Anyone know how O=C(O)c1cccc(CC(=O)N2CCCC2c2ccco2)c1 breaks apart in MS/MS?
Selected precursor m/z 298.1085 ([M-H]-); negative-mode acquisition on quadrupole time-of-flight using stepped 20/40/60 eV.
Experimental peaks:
m/z=80.0503; h=5.2
m/z=107.0504; h=12.1
m/z=108.0443; h=6.1
m/z=117.0343; h=3.9
m/z=134.0601; h=4.3
m/z=136.0773; h=27.8
m/z=161.0230; h=3.9
m/z=254.1196; h=7.0
m/z=298.1089; h=100.0
Ion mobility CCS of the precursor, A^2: 183.4
